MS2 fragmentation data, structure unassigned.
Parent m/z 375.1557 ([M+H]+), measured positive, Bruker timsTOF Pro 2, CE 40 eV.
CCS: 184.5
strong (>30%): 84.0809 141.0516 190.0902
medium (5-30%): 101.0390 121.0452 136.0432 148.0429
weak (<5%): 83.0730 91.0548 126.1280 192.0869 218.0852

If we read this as [M+H]+, the neutral should be 375.1557 - 1.0073 = 374.1484 Da.
formula_candidates=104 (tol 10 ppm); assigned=C17H24F2N2O3S; error=+2.3 ppm; rdbe=6
Working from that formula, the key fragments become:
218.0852 C9H16NO3S+, loss of C8H9F2N
190.0902 C8H16NO2S+, loss of C9H9F2NO
148.0429 C5H10NO2S+, loss of C12H15F2NO
141.0516 C8H7F2+, loss of C9H18N2O3S
136.0432 C4H10NO2S+, loss of C13H15F2NO
121.0452 C8H6F+, loss of C9H19FN2O3S
101.0390 C8H5+, loss of C9H20F2N2O3S
84.0809 C5H10N+, loss of C12H15F2NO3S; tetrahydropyridinium (piperidine type)
Bond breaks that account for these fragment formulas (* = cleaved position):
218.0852 *C(=O)C1CCCN(S(=O)(=O)CCC)C1
190.0902 *C1CCCN(S(=O)(=O)CCC)C1
141.0516 *C(C)c1ccc(F)c(F)c1
84.0809 *C1CCCN(*)C1
Assigned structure CCCS(=O)(=O)N1CCCC(C(=O)NC(C)c2ccc(F)c(F)c2)C1; molecular formula C17H24F2N2O3S.
